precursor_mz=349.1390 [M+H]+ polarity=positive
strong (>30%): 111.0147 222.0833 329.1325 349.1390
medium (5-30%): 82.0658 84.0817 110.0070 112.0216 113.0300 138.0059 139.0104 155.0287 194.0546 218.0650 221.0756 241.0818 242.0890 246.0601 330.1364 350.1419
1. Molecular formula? C18H21FN2O2S
2. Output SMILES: Cc1ccc(OCc2nc(CC(=O)NCC3(CF)CC3)cs2)cc1
3. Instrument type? Bruker timsTOF Pro 2
4. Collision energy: 20/40/60 eV combined
5. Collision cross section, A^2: 189.2
